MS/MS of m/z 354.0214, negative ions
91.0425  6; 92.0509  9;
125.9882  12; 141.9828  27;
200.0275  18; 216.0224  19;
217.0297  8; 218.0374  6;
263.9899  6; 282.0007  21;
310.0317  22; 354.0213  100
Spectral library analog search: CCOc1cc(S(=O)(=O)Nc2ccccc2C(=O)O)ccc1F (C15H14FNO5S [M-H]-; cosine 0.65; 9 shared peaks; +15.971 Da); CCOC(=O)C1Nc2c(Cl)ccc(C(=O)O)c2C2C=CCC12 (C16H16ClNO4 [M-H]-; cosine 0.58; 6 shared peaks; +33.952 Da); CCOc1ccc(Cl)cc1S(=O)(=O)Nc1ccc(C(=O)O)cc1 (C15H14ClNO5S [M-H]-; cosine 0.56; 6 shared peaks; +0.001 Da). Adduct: [M-H]-. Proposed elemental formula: C15H14ClNO5S. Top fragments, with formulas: 310.0317 C14H13ClNO3S-, 282.0007 C12H9ClNO3S-, 92.0509 C6H6N-. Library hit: 2-(5-chloro-2-ethoxybenzenesulfonamido)benzoic acid. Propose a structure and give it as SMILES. CCOc1ccc(Cl)cc1S(=O)(=O)Nc1ccccc1C(=O)O. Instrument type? Bruker timsTOF Pro 2. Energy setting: stepped 20/40/60 eV. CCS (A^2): 171.5.
